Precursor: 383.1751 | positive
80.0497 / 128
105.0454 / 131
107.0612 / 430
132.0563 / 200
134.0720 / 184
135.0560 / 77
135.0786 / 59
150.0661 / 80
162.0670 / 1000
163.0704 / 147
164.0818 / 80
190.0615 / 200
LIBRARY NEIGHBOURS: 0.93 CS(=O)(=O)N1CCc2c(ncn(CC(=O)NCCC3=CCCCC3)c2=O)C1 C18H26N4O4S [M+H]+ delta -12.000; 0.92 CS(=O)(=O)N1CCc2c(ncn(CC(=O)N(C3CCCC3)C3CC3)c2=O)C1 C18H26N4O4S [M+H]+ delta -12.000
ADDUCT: [M+H]+
NEUTRAL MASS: 382.1675
FORMULA: C17H26N4O4S
FRAGMENTS: 190.0615 C9H8N3O2+, 162.0670 C8H8N3O+, 150.0661 C7H8N3O+, 134.0720 C7H8N3+, 132.0563 C7H6N3+, 107.0612 C6H7N2+, 105.0454 C6H5N2+, 80.0497 C5H6N+
SMILES: CC1CCC(NC(=O)Cn2cnc3c(c2=O)CCN(S(C)(=O)=O)C3)CC1
INSTRUMENT: Bruker timsTOF Pro 2
COLLISION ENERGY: 60 eV
CCS: 201.0
